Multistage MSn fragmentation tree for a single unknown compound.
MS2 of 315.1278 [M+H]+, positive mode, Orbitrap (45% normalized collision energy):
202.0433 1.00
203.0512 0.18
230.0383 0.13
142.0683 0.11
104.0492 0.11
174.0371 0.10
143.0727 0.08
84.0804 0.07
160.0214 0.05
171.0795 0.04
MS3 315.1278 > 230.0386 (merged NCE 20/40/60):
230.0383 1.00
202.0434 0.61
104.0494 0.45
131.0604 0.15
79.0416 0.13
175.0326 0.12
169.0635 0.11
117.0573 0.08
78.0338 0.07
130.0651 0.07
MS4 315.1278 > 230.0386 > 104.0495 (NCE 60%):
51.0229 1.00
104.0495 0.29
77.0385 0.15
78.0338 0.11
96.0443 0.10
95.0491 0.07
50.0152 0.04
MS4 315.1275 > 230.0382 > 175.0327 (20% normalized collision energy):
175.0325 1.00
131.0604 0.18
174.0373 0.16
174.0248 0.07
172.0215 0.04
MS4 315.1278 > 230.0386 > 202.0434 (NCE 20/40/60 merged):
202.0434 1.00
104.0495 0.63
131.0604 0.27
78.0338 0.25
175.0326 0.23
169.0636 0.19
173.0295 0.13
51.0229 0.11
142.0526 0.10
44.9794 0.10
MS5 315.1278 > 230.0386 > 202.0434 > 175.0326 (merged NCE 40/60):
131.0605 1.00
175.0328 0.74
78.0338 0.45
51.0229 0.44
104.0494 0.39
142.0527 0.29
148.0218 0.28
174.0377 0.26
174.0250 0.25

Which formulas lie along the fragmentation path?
C16H19N4OS+ -(C5H11N)-> C11H8N3OS+ -(C2HNO)-> C9H7N2S+
C16H19N4OS+ -(C5H11N)-> C11H8N3OS+ -(CO)-> C10H8N3S+ -(CHN)-> C9H7N2S+
Give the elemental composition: C16H18N4OS. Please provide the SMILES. O=C(CSc1ccc(-c2ccncc2)nn1)N1CCCCC1.
